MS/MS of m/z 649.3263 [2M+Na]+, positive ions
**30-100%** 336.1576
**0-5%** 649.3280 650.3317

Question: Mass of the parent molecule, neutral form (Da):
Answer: 313.1678
Question: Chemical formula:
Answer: C19H23NO3
Question: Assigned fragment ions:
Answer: 336.1576 C19H23NNaO3+
Question: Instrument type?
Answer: Bruker timsTOF Pro 2
Question: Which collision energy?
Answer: 20/40/60 eV combined
Question: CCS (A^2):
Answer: 262.9
